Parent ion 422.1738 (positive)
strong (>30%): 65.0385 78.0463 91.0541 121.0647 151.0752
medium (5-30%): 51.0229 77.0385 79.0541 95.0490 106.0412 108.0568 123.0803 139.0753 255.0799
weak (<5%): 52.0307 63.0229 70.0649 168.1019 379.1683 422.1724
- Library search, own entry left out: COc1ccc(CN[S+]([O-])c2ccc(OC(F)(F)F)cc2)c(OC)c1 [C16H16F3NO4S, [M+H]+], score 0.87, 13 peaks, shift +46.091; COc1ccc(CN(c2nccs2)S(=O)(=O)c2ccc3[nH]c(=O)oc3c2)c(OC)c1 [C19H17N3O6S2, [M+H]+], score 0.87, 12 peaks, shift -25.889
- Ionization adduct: [M+H]+
- Which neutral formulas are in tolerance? C20H27N3O5S (-1.5 ppm), C20H24F5NO3 (-2.6 ppm), C11H27ClF2N9O2P (-4.0 ppm), C15H31Cl2F2N5S (+4.7 ppm), C16H23N9O3S (+4.9 ppm); 74 CHNOPSFCl formulas within 5 ppm
- Which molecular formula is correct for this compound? C20H27N3O5S
- Exercise: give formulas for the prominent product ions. 151.0752 C9H11O2+; 139.0753 C8H11O2+; 123.0803 C8H11O+; 121.0647 C8H9O+; 95.0490 C6H7O+; 91.0541 C7H7+; 78.0463 C6H6+; 77.0385 C6H5+
- Give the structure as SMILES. COc1ccc(OC)c(CNC(=O)c2[nH]c(C)c(S(=O)(=O)N3CCCC3)c2C)c1
- Name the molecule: N-[(2,5-DIMETHOXYPHENYL)METHYL]-3,5-DIMETHYL-4-(PYRROLIDINE-1-SULFONYL)-1H-PYRROLE-2-CARBOXAMIDE
- Which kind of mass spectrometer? Orbitrap ID-X, MSn scans merged into one pseudo-MS2
- Energy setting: stepped or merged NCE 15/20/30/40/60
